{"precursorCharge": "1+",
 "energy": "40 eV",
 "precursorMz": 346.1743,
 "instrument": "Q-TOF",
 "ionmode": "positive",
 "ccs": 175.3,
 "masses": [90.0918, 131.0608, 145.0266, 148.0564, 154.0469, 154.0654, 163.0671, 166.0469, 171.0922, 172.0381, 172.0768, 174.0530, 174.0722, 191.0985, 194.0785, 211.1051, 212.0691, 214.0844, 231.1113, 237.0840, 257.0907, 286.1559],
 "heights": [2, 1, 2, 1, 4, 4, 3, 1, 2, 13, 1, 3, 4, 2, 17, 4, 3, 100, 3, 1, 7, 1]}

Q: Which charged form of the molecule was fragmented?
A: [M+H]+
Q: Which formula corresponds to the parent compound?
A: C16H22F3N3O2
Q: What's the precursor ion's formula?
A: C16H23F3N3O2+
Q: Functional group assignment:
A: alcohol, aniline nitrogen, urea, benzene ring, pyrrolidine, trifluoromethyl
Q: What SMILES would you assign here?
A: N(C(=O)NC(CC)CO)C1CCN(c2ccccc2C(F)(F)F)C1
